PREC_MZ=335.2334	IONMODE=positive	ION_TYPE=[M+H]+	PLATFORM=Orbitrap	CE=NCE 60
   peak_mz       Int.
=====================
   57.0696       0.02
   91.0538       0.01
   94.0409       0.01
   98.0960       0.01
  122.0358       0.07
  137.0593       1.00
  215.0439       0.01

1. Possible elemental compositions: C19H30N2O3 (+1.4 ppm), C16H31FN2O4 (-2.0 ppm), C14H31ClN6O (+4.0 ppm); 8 CHNOPSFCl formulas within 5 ppm
2. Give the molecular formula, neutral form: C19H30N2O3
3. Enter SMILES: CCCCOc1ccc(CNC(=O)NC2CCCCC2)cc1OC
